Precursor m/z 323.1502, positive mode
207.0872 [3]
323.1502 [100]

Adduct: [M+H]+. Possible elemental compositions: C18H18N4O2 (-0.2 ppm), C15H27FO2S2 (-2.3 ppm), C11H18N10S (-2.3 ppm), C15H24F2O3S (+4.7 ppm); 21 CHNOPSFCl formulas within 5 ppm. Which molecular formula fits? C18H18N4O2. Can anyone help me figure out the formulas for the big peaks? 207.0872 C9H11N4O2+. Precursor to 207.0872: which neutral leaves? C9H8. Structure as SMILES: CN(C(=O)c1cc(=O)[nH]c2ncn(C)c12)C1Cc2ccccc2C1. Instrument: Orbitrap ID-X. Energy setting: 20% (normalized).
